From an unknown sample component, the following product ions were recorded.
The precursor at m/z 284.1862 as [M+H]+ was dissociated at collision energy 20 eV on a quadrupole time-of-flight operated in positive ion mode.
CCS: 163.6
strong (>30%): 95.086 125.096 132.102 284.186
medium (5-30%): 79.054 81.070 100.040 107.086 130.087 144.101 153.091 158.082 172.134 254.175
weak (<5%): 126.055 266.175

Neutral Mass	283.1784
Precursor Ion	C15H26NO4+
Fragments	254.175 C14H24NO3+; 158.082 C7H12NO3+; 132.102 C6H14NO2+; 125.096 C8H13O+; 107.086 C8H11+; 100.040 C4H6NO2+; 95.086 C7H11+; 81.070 C6H9+
Neutral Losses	CH2O (formaldehyde) to 254.175
Formula	C15H25NO4
Rdbe	4
Groups	amide; methoxy; pyrrolidine
Smiles	COC1CN(C(=O)C2(C3CC3)CCOCC2)CC1OC
